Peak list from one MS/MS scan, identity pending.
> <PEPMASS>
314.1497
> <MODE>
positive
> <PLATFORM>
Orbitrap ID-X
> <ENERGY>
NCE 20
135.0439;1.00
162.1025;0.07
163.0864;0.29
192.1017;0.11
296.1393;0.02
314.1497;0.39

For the [M+H]+ case the neutral comes to 314.1497 - 1.0073 = 313.1424 Da.
Against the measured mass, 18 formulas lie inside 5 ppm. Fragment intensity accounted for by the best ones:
C17H19N3O3 -0.7 ppm, 100%
C8H21FN7O3P -1.1 ppm, 33%
C11H20N7O2P +2.6 ppm, 99%
C10H16FN9O2 +4.2 ppm, 99%
C14H20FN3O4 -4.3 ppm, 99%
On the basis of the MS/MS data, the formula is C17H19N3O3 (-0.7 ppm; 10 rings and double bonds).
Diagnostic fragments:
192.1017 C11H14NO2+, loss of C6H6N2O
163.0864 C9H11N2O+, loss of C8H9NO2
162.1025 C9H12N3+, loss of C8H8O3
135.0439 C8H7O2+, loss of C9H13N3O; methylenedioxybenzyl or methoxybenzoyl
Q: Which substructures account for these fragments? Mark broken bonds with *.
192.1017 *CCCNC(=O)c1ccccc1OC
163.0864 *CCCNC(=O)c1ccccn1
135.0439 *C(=O)c1ccccc1OC
The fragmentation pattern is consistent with N(CCCNC(=O)c1ccccc1OC)C(=O)c1ccccn1, formula C17H19N3O3.
